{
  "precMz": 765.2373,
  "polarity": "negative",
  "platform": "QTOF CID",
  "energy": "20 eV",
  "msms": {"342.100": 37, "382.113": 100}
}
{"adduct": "[2M-H]-", "formula": "C16H16F3N5O3"}
